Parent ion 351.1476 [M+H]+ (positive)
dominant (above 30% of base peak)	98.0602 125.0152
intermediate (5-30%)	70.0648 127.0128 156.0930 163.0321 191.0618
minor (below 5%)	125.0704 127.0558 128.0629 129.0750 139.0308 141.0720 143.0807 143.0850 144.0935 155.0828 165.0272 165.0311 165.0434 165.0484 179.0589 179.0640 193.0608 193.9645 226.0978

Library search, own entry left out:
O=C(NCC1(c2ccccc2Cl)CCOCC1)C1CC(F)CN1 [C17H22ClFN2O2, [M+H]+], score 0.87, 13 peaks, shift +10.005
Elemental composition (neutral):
C18H23ClN2O3
The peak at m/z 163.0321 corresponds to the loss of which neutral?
C8H16N2O3
Output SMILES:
O=C1CCCC(C(=O)NCC2(c3ccc(Cl)cc3)CCOCC2)N1
Name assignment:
(2R)-N-{[4-(4-chlorophenyl)oxan-4-yl]methyl}-6-oxopiperidine-2-carboxamide
Which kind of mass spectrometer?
Bruker timsTOF Pro 2
CE:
40 eV
CCS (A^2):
177.1
